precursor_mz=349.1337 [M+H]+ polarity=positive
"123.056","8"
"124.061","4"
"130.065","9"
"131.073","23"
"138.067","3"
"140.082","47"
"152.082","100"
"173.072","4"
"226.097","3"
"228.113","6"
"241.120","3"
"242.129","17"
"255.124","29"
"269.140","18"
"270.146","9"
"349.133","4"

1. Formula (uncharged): C16H20N4O3S
2. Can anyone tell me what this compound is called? 1-methanesulfonyl-4-(2-methoxy-6-methylpyrimidin-4-yl)-2,3,4,5-tetrahydro-1H-1,4-benzodiazepine
3. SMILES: COc1nc(C)cc(N2CCN(S(C)(=O)=O)c3ccccc3C2)n1
4. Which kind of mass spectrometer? Bruker timsTOF Pro 2
5. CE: 40 eV
6. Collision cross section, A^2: 170.8
